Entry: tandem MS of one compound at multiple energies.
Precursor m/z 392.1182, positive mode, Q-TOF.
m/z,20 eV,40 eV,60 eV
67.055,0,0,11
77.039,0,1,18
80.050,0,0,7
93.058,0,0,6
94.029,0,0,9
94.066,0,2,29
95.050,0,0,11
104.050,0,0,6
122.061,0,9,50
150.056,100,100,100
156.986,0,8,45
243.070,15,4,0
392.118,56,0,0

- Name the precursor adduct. [M+H]+
- Peak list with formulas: 243.070 C11H13ClFN2O+, 156.986 C7H3ClFO+
- Elemental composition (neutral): C19H19ClFN3O3
- Any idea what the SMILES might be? CCc1c[nH]c(=O)c(C(=O)N2CCN(C(=O)c3c(F)cccc3Cl)CC2)c1
- Name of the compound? 3-[4-(2-chloro-6-fluorobenzoyl)piperazine-1-carbonyl]-5-ethyl-1,2-dihydropyridin-2-one
